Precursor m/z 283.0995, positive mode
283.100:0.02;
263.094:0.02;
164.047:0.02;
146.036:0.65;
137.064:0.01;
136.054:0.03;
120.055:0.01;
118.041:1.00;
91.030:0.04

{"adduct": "[M+H]+", "formula": "C15H11FN4O", "smiles": "O=C(c1ccnc2nc[nH]c12)N1CCc2ccc(F)cc21", "name": "6-fluoro-1-{3H-imidazo[4,5-b]pyridine-7-carbonyl}-2,3-dihydro-1H-indole", "instrument": "Bruker timsTOF Pro 2", "collision_energy": "40 eV", "ccs": "164.5"}
